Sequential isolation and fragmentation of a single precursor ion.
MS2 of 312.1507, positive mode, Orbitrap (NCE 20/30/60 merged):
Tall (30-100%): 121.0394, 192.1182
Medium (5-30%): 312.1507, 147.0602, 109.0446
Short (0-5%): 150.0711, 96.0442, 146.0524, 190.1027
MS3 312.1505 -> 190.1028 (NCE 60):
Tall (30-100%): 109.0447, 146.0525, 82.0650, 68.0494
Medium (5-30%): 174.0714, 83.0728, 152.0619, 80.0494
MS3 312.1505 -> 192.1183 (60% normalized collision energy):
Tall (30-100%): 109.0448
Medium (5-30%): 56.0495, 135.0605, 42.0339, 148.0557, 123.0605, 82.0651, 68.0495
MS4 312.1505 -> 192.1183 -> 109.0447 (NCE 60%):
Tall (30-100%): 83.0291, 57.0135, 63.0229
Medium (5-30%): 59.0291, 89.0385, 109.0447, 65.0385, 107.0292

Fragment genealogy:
C18H19FN3O+ -(C6H6N2O)-> C12H13FN+
C18H19FN3O+ -(C6H4N2O)-> C12H15FN+
ADDUCT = [M+H]+
FORMULA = C18H18FN3O
SMILES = O=C(Nc1ccncc1)N1CCC(=Cc2ccccc2F)CC1
